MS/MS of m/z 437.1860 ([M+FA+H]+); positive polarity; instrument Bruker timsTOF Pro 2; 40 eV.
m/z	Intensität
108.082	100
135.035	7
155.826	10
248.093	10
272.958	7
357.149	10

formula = C19H26N4O3S
precursor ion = C20H29N4O5S+
fragments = 108.082 C7H10N+
smiles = COc1ccccc1-n1cc(S(=O)(=O)N2CCC3(CCCN(C)C3)C2)cn1
name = 2-{[1-(2-methoxyphenyl)-1H-pyrazol-4-yl]sulfonyl}-7-methyl-2,7-diazaspiro[4.5]decane
